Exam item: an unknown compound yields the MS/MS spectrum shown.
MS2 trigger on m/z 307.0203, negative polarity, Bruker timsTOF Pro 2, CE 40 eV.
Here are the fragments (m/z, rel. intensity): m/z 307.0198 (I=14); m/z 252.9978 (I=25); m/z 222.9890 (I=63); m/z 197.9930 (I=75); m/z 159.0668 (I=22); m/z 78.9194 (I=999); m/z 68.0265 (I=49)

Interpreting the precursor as [M-H]- gives M = 307.0203 + 1.0073, i.e. 308.0276 Da.
The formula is C12H13BrN4O (+1.0 ppm, RDBE 8).
Annotated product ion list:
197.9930 C8H9BrN-, loss of C4H3N3O
78.9194 Br-, loss of C12H12N4O; bromide
68.0265 C2H2N3-, loss of C10H10BrNO
Structural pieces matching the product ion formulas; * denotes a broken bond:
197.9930 *Nc1cc(C)c(Br)c(C)c1
68.0265 *n1ccnn1
Identified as Cc1cc(NC(=O)Cn2ccnn2)cc(C)c1Br (molecular formula C12H13BrN4O).
